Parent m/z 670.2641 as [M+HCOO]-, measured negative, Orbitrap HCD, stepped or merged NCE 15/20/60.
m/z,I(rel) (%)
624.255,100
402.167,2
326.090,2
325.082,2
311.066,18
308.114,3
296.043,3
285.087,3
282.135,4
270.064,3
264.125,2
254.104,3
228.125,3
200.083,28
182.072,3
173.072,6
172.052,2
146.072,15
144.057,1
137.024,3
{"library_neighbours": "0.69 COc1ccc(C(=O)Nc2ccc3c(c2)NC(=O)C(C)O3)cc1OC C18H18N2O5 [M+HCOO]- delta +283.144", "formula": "C33H35N7O6", "fragments": "624.255 C33H34N7O6-, 173.072 C10H9N2O-", "neutral_losses": "CH2O2 (formic acid from the adduct) to 624.255", "name": "CHMFL-BMX-078", "smiles": "C=CC(=O)Nc1cc(Nc2ncc(C(=O)Nc3cc(NC(=O)c4cc(OC)c(OC)c(OC)c4)ccc3C)c(NC)n2)ccc1C"}
